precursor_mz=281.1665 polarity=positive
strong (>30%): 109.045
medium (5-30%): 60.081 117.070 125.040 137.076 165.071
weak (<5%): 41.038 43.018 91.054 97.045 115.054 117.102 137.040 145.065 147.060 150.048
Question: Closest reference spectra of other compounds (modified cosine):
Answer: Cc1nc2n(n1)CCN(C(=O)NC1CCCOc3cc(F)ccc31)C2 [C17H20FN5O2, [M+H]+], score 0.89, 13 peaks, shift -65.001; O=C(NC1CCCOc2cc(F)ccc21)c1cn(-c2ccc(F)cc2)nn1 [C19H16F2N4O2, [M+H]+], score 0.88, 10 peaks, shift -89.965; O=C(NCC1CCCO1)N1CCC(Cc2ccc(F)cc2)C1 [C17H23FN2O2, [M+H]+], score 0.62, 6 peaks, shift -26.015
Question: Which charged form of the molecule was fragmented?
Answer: [M+H]+
Question: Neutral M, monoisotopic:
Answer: 280.1587
Question: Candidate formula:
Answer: C15H21FN2O2
Question: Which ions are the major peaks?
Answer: 165.071 C10H10FO+, 137.076 C9H10F+, 125.040 C7H6FO+, 117.070 C9H9+, 115.054 C9H7+, 109.045 C7H6F+, 60.081 C3H10N+
Question: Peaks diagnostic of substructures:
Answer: 109.045 = fluorobenzyl
Question: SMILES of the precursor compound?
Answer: CC(C)NC(=O)CNC1CCCOc2ccc(F)cc21
Question: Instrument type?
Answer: Orbitrap ID-X
Question: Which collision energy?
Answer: NCE 60%
